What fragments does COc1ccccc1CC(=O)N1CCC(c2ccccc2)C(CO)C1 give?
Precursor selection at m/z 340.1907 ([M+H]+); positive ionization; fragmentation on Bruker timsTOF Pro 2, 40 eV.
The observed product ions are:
Major (above 30% of base peak):
91.0544, 121.0653, 192.1391
Moderate (5-30%):
70.0652, 93.0701, 105.0702, 145.1016, 174.1287
Collision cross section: 181.8
